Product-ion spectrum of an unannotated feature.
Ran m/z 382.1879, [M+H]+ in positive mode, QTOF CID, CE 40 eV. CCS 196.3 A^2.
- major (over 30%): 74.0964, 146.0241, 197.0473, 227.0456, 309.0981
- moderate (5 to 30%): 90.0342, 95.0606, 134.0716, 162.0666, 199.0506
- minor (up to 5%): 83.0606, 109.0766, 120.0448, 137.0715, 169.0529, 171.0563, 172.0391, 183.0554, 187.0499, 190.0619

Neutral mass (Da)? 381.1801. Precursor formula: C20H24N5O3+. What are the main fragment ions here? 309.0981 C16H13N4O3+; 227.0456 C12H7N2O3+; 146.0241 C8H4NO2+; 95.0606 C5H7N2+; 74.0964 C4H12N+. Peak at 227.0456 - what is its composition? C12H7N2O3+. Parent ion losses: C4H11N (diethylamine) to 309.0981. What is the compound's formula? C20H23N5O3. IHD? 12. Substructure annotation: amide, benzene ring, pyrazole. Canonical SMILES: CCN(CC)C(=O)c1ccccc1NC(=O)c1cc(Cn2cc(C)cn2)on1.
